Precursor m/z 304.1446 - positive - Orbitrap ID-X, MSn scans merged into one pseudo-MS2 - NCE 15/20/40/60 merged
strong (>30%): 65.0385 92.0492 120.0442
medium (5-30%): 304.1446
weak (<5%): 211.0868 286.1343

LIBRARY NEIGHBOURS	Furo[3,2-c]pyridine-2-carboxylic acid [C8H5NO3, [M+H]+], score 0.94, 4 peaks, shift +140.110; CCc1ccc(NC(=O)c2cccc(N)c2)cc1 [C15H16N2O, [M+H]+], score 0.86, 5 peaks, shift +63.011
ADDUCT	[M+H]+
NEUTRAL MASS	303.1372
CANDIDATE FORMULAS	C19H17N3O (+0.5 ppm), C11H21N5O3S (+2.7 ppm), C17H22NO2P (-4.9 ppm); 15 CHNOPSFCl formulas within 5 ppm
FORMULA	C19H17N3O
FRAGMENTS	120.0442 C7H6NO+; 92.0492 C6H6N+
SMILES	Nc1ccccc1C(=O)Nc1ccc(Nc2ccccc2)cc1
